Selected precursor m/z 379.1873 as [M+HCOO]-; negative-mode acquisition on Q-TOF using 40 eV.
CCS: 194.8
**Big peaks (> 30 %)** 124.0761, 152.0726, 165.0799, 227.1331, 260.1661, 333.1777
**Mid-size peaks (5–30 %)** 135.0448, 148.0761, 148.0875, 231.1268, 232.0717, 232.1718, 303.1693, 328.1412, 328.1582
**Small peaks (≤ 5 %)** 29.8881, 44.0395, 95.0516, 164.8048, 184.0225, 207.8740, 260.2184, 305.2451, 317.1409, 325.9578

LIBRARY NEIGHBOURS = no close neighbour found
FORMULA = C18H26N2O4
FRAGMENTS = 260.1661 C16H22NO2-; 165.0799 C9H11NO2-; 152.0726 C8H10NO2-
SMILES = CCCc1occc1C(=O)N1CCC(C2OCCC2C(N)=O)CC1
